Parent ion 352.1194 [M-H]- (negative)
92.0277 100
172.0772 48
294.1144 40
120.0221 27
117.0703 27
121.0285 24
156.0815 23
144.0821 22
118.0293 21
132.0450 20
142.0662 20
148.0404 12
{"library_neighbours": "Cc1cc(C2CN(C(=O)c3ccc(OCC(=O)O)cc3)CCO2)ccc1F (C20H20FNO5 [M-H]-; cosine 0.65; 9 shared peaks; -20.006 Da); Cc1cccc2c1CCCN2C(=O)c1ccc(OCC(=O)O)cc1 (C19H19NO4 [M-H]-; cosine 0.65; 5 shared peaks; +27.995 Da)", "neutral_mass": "353.1263", "formula": "C20H19NO5", "precursor_ion": "C20H18NO5-", "smiles": "c1(OCC(=O)O)ccc(C(=O)N2CCC3(C2)OCc2ccccc23)cc1", "name": "2-[4-({3H-spiro[2-benzofuran-1,3'-pyrrolidin]-1'-yl}carbonyl)phenoxy]acetic acid", "instrument": "Bruker timsTOF Pro 2", "collision_energy": "60 eV", "ccs": "194.2"}
